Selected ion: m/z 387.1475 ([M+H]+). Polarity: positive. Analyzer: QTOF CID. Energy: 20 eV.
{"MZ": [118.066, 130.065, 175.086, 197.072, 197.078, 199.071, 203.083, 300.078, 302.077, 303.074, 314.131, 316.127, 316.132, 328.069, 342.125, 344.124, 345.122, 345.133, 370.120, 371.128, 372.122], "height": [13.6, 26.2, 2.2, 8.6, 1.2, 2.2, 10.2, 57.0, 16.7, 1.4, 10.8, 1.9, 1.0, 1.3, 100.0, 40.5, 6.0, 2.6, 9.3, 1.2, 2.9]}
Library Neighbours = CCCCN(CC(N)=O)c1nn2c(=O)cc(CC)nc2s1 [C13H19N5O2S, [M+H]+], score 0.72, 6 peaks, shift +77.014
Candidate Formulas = C15H26F3N2O2PS (-0.6 ppm), C21H23ClN2O3 (+1.3 ppm), C14H25F2N2O6P (-4.2 ppm), C20H20F2N4S (+6.6 ppm), C16H25F3O5S (+7.1 ppm); 124 CHNOPSFCl formulas within 10 ppm
Formula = C21H23ClN2O3
Fragments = 342.125 C20H21ClNO2+, 314.131 C19H21ClNO+, 300.078 C17H15ClNO2+, 130.065 C9H8N+, 118.066 C8H8N+
Smiles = Cc1cc(OCC(=O)N2c3ccccc3CC2C(N)=O)c(C(C)C)cc1Cl
